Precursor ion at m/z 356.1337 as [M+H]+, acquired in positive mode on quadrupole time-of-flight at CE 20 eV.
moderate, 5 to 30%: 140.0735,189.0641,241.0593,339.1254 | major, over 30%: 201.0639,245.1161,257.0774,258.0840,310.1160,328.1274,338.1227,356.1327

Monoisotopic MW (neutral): 355.1256. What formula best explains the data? C15H16F3N5O2. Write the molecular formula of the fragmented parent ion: C15H17F3N5O2+. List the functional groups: amide; aniline nitrogen; benzene ring; trifluoromethyl. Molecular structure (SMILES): O=C(Nc1ccccc1NCC(F)(F)F)c1cn(C2CCOC2)nn1.
